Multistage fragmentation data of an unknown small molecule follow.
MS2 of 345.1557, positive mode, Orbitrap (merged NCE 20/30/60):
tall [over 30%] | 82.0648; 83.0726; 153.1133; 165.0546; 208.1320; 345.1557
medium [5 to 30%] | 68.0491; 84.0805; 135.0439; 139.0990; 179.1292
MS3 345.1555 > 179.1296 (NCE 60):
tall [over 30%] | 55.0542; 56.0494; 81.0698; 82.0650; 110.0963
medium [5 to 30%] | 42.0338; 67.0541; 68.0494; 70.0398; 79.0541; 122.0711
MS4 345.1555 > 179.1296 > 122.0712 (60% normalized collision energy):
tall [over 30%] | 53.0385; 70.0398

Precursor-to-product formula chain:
C17H21N4O4+ -(C8H6O4)-> C9H15N4+ -(C3H7N)-> C6H8N3+
Which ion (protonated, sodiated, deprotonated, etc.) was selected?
[M+H]+
Based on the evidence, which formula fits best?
C17H20N4O4
SMILES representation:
CC(Oc1ccc2c(c1)OCO2)C(=O)N1CCC(n2nccn2)CC1
